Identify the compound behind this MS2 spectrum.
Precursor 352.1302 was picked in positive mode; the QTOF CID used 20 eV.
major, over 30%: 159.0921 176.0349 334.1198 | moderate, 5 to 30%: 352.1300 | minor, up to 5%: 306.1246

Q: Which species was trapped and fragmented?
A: [M+H]+
Q: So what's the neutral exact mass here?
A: 351.1219
Q: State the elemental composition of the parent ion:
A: C19H18N3O4+
Q: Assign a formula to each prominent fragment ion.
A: 334.1198 C19H16N3O3+, 176.0349 C9H6NO3+, 159.0921 C10H11N2+
Q: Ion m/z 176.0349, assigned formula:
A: C9H6NO3+
Q: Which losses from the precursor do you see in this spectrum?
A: H2O (water) to 334.1198
Q: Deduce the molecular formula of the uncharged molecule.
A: C19H17N3O4
Q: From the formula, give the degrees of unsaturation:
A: 13
Q: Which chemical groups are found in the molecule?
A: amide; lactam; benzene ring
Q: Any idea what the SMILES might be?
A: c1ccc(NC(=O)c2cccc3c2oc(=O)n3C)c(N2CCCC2=O)c1
